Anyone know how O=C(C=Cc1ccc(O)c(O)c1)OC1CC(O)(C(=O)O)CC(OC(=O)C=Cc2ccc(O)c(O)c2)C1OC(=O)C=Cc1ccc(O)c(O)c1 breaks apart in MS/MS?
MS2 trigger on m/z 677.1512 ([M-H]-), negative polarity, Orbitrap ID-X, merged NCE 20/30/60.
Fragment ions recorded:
# > 30 %
353.0850,191.0557 [C7H11O6-],179.0347 [C9H7O4-],173.0452 [C7H9O5-],161.0242 [C9H5O3-],135.0450 [C8H7O2-]
# 5–30 %
515.1171 [C25H23O12-],93.0343 [C6H5O-]
